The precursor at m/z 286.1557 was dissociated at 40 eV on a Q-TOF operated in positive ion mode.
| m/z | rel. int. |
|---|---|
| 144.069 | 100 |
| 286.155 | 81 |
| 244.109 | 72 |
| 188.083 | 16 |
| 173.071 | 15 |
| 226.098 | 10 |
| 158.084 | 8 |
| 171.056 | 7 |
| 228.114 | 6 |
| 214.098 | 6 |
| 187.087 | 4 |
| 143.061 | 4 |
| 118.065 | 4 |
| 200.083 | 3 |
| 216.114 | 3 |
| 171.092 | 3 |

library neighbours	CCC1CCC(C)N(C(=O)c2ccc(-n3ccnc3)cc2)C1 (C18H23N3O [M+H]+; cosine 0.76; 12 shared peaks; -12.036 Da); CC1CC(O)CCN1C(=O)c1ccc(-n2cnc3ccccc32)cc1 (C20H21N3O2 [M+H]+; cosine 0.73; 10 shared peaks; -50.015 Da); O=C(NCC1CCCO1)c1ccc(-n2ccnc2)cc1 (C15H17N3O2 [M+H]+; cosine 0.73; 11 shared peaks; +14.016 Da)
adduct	[M+H]+
candidate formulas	C8H21ClFN7O (+1.4 ppm), C16H19N3O2 (+2.4 ppm), C8H24ClN7S (-6.4 ppm), C11H19F4N3O (+7.0 ppm); 20 CHNOPSFCl formulas within 10 ppm
formula	C16H19N3O2
smiles	C(=O)(c1ccc(-n2ccnc2)cc1)N1C(C)COCC1C
